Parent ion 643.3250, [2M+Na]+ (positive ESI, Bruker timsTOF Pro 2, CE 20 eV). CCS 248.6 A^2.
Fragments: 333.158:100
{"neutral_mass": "310.1681", "formula": "C19H22N2O2", "fragments": "333.158 C19H22N2NaO2+", "rdbe": "10"}
